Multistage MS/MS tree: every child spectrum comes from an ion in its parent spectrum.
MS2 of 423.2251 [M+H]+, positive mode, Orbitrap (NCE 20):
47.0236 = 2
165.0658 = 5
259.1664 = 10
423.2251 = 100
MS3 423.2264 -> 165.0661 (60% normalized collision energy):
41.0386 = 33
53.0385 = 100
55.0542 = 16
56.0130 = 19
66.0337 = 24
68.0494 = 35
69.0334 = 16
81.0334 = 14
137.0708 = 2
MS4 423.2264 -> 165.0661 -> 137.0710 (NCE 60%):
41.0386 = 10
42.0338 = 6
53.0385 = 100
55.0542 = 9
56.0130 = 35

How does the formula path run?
C21H27N8O2+ -(C13H18N6)-> C8H9N2O2+ -(CO)-> C7H9N2O+
Formula: C21H26N8O2
Smiles: CCc1nnc2ccc(N3CC4CN(C(=O)Cn5cnc(C)c(C)c5=O)CC4C3)nn12
